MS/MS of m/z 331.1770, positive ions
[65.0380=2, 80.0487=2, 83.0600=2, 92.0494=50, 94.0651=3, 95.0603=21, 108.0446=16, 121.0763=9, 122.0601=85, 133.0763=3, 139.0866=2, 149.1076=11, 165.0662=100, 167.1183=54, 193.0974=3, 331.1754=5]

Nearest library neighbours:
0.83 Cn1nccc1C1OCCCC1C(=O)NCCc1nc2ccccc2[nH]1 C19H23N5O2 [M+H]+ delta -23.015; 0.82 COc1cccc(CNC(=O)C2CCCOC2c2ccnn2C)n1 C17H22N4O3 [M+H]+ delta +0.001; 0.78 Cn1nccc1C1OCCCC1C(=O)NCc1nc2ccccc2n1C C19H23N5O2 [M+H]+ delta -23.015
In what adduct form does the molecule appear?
[M+H]+
Neutral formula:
C17H22N4O3
Determine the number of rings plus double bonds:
9
Compound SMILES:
COc1ccncc1CNC(=O)C1CCCOC1c1cnn(C)c1
MS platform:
Bruker timsTOF Pro 2
CE:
40 eV
CCS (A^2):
176.0
